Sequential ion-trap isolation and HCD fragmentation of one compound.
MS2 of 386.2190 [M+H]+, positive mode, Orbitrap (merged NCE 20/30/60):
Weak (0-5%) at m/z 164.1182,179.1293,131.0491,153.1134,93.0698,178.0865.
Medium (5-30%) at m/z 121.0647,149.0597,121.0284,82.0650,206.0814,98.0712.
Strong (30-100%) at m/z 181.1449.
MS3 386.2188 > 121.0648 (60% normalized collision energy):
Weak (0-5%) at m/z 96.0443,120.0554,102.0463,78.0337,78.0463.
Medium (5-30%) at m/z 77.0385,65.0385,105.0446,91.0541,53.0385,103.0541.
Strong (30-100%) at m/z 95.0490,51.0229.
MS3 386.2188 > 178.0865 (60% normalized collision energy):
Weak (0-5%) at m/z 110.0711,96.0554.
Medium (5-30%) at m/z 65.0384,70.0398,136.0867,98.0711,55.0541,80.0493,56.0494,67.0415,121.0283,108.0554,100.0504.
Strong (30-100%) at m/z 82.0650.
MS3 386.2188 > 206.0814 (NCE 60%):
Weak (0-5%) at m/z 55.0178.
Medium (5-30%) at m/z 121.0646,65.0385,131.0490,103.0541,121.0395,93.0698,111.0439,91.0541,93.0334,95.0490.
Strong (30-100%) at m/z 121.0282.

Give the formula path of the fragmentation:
C20H28N5O3+ -(C12H19N5O2)-> C8H9O+
C20H28N5O3+ -(C10H16N4O)-> C10H12NO2+
C20H28N5O3+ -(C9H16N4)-> C11H12NO3+
Q: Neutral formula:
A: C20H27N5O3
Q: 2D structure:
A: CCOc1ccccc1C(=O)NCC(=O)N1CCC(c2nncn2CC)CC1
